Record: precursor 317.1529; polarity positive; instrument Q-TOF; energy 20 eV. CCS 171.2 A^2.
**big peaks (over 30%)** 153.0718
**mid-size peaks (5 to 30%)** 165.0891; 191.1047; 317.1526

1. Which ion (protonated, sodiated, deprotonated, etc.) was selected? [M+H]+
2. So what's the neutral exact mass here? 316.1448
3. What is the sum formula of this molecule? C15H17FN6O
4. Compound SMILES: COc1cccc(F)c1C(C)Nc1nc(N)c2cnn(C)c2n1
